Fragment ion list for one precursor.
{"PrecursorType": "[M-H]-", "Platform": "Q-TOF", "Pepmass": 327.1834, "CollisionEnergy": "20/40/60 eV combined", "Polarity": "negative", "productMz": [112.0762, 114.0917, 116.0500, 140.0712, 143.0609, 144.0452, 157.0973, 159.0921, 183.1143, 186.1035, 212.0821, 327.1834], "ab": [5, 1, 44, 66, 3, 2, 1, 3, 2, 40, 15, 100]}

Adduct [M-H]- -> M = 327.1834 + 1.0073 = 328.1907 Da
Exam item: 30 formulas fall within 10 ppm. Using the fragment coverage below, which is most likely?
C15H25FN4O3 -1.2 ppm, 89%
C9H26FN8O2P +1.9 ppm, 73%
C18H24N4O2 +2.3 ppm, 99%
C16H29N2O3P -2.8 ppm, 67%
C15H28N4O2S -8.0 ppm, 66%
Fragment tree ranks C18H24N4O2 first (+2.3 ppm, RDBE 9).
Explained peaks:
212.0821 C12H10N3O-, loss of C6H13NO
186.1035 C11H12N3-, loss of C7H11NO2
159.0921 C10H11N2-, loss of C8H12N2O2
140.0712 C7H10NO2-, loss of C11H13N3
116.0500 C8H6N-, loss of C10H17N3O2
112.0762 C6H10NO-, loss of C12H13N3O
The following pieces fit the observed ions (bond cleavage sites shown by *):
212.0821 *C(=O)NC(C)c1ccccc1-n1cccn1
186.1035 *NC(C)c1ccccc1-n1cccn1
159.0921 *C(*)c1ccccc1-n1cccn1
140.0712 *C(=O)NC1CCCCC1O
Identified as CC(NC(=O)NC1CCCCC1O)c1ccccc1-n1cccn1 (molecular formula C18H24N4O2).
